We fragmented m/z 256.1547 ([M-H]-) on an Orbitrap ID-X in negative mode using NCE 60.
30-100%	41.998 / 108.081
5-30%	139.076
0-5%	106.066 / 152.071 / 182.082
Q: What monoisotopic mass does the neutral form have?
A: 257.1627
Q: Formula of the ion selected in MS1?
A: C13H22NO4-
Q: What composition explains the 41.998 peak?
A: CNO-
Q: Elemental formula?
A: C13H23NO4
Q: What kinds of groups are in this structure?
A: carboxylic acid, carbamate
Q: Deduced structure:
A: CC(C)(C)OC(=O)NC(CC1CCCC1)C(=O)O
